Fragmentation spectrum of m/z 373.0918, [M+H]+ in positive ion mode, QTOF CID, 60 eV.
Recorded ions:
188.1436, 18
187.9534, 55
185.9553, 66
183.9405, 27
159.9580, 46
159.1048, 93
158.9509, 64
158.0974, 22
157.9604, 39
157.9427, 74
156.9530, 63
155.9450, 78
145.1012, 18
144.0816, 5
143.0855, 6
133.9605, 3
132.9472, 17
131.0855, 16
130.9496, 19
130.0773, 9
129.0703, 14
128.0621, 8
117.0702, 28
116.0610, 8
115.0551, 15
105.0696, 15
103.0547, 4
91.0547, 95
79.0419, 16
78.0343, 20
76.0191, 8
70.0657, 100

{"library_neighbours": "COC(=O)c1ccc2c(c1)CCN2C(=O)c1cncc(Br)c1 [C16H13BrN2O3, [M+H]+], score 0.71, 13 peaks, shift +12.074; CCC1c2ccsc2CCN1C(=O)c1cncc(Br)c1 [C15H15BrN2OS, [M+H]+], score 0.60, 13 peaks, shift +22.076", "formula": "C19H21BrN2O", "smiles": "c1ccccc1C(CC)C1CCCN1C(=O)c1cncc(Br)c1"}
